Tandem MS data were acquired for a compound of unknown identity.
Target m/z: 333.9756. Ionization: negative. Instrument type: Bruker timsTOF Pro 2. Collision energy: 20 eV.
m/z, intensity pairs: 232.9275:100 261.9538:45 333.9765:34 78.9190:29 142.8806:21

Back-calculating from [M-H]-, 333.9756 + 1.0073 yields a neutral mass of 334.9829 Da.
Allowing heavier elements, C11H14BrNO4S fits at +0.6 ppm (RDBE 5).
Proposed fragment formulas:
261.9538 C8H9BrNO2S-, loss of C3H4O2
232.9275 C7H6BrO2S-, loss of C4H7NO2
78.9190 Br-, loss of C11H13NO4S; bromide
Likely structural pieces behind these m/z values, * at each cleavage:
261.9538 *N(C)S(=O)(=O)c1cc(C)ccc1Br
232.9275 *S(=O)(=O)c1cc(C)ccc1Br
This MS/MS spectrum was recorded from Cc1ccc(Br)c(S(=O)(=O)N(C)C(C)C(=O)O)c1, which has the formula C11H14BrNO4S.
